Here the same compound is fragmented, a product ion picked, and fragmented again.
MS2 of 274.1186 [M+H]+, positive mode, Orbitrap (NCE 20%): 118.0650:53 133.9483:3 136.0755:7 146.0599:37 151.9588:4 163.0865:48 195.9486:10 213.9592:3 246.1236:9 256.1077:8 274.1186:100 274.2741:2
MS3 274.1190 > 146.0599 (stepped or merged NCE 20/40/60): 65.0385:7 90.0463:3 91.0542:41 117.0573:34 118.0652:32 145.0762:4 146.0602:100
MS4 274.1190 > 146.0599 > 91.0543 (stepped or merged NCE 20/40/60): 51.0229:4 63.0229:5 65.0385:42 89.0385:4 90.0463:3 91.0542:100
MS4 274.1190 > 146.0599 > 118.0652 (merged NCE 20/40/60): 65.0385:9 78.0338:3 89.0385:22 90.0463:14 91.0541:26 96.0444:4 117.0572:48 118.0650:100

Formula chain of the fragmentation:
C14H16N3O3+ -(C5H8N2O2)-> C9H8NO+ -(C2HNO)-> C7H7+
C14H16N3O3+ -(C5H8N2O2)-> C9H8NO+ -(CO)-> C8H8N+
Give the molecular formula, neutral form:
C14H15N3O3
Structure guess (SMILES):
O=C1CCC(NC(=O)C2CCc3cccnc32)C(=O)N1
